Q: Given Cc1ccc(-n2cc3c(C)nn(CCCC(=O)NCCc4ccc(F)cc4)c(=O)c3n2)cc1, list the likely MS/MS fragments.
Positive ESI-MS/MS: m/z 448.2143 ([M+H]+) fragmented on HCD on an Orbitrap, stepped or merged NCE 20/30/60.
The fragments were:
<productMz>103.0539 123.0601 208.1136 226.0976 241.1087 253.1087 265.1457 281.1405 309.1355 448.2140</productMz>
<intensity>18 100 99 3 39 42 8 17 60 8</intensity>
